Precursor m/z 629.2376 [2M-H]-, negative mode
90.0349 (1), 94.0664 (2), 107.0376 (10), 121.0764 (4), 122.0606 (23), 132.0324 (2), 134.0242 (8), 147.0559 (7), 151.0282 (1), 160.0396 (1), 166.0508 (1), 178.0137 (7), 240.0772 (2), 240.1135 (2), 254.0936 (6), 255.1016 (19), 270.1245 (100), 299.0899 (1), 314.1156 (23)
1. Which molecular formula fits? C16H17N3O4
2. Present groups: carboxylic acid; amide; methoxy; benzene ring; pyrazole
3. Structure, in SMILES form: COc1cc(NC(=O)C2CC2c2cnn(C)c2)ccc1C(=O)O
4. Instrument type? Bruker timsTOF Pro 2
5. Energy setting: 60 eV
6. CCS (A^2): 247.1
